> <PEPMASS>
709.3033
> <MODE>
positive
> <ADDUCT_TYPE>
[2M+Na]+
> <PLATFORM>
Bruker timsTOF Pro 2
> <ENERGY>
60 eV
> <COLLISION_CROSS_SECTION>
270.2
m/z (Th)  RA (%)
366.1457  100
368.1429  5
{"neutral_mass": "343.1566", "formula": "C15H25N3O4S", "fragments": "366.1457 C15H25N3NaO4S+"}
